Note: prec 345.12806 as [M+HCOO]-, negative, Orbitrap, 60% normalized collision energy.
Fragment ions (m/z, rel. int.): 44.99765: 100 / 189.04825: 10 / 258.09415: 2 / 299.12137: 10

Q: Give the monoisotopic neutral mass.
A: 300.1296
Q: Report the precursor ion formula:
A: C18H21N2O3S-
Q: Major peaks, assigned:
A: 299.12137 C17H19N2OS-; 189.04825 C10H9N2S-
Q: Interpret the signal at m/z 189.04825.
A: C10H9N2S-
Q: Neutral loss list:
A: CH2O2 (formic acid from the adduct) to 299.12137
Q: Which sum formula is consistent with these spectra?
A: C17H20N2OS
Q: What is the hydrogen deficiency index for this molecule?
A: 9
Q: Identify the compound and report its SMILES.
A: c1(NC(=O)C2CCCCC2)cccc(-c2csc(C)n2)c1
